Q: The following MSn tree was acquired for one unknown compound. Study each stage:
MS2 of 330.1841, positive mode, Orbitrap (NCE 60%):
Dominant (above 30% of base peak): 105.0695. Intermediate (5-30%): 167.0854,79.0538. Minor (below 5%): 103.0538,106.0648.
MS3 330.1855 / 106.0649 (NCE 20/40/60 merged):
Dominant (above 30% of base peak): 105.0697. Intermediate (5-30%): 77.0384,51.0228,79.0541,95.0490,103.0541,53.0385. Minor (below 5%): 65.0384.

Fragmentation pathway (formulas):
C23H24NO+, minus C16H16O gives C7H8N+
adduct: [M+H]+
formula: C23H23NO
smiles: Cc1ccc(CNC(=O)CC(c2ccccc2)c2ccccc2)cc1
